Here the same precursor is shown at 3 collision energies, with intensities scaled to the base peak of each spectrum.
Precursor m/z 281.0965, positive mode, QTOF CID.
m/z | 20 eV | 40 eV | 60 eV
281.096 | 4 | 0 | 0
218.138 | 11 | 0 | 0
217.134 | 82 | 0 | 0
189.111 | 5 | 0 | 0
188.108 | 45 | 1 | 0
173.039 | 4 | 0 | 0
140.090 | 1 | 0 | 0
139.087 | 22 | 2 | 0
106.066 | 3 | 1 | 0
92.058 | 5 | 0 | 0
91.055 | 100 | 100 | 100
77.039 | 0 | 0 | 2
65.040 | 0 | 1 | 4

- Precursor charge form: [M+H]+
- From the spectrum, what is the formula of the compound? C13H16N2O3S
- Proposed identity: 1-phenyl-N-[5-(propan-2-yl)-1,2-oxazol-3-yl]methanesulfonamide
- Structure, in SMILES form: CC(C)c1cc(NS(=O)(=O)Cc2ccccc2)no1
